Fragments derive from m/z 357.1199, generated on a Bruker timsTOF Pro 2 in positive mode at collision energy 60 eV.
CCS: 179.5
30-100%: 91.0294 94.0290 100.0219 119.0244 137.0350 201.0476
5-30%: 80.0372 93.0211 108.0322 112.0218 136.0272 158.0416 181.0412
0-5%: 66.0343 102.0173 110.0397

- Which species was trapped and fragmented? [M+H]+
- Annotated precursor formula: C15H19F2N4O2S+
- Lost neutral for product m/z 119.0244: C9H16F2N2OS
- Top-ranked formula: C15H18F2N4O2S
- Index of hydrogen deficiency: 8
- Proposed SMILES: c1ccc(OCC(F)F)nc1NC(=O)N(CC)CCc1nccs1
